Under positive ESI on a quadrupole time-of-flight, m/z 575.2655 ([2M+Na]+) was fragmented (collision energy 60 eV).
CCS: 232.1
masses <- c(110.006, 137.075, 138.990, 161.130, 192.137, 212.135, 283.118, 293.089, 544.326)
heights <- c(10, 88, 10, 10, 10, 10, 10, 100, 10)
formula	C14H17FN4O
smiles	CC(=O)NCc1cn(C(C)c2ccc(F)cc2C)nn1
